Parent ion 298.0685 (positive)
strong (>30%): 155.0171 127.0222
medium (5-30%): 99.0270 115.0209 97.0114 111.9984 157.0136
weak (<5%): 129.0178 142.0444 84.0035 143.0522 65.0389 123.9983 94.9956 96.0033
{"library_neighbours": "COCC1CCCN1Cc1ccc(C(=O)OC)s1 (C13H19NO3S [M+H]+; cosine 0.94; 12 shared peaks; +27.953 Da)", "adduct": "[M+H]+", "formula": "C12H15N3O2S2", "precursor_ion": "C12H16N3O2S2+", "smiles": "CCn1c(C)nnc1SCc1ccc(C(=O)OC)s1", "instrument": "Bruker timsTOF Pro 2", "collision_energy": "40 eV", "ccs": "164.9"}
